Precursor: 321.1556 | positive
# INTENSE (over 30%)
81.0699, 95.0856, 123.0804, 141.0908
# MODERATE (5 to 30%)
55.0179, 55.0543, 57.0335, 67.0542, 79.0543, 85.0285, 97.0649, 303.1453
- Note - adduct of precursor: [M+H]+
- Mass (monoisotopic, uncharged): 320.1485
- Possible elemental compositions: C13H22F2N4OS (+0.3 ppm), C15H20N4O4 (-0.4 ppm), C15H28O3S2 (+1.1 ppm), C10H23F3N4O2S (-3.3 ppm), C14H24O8 (+3.8 ppm); 16 CHNOPSFCl formulas within 5 ppm
- Identify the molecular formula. C15H20N4O4
- Major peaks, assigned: 141.0908 C8H13O2+; 123.0804 C8H11O+; 95.0856 C7H11+; 85.0285 C4H5O2+; 81.0699 C6H9+
- Proposed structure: c1nn(C)c2nc(COC(=O)CCC3CCCCO3)[nH]c(=O)c12
- MS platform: Orbitrap ID-X, MSn scans merged into one pseudo-MS2
- Which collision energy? stepped or merged NCE 15/20/40/60
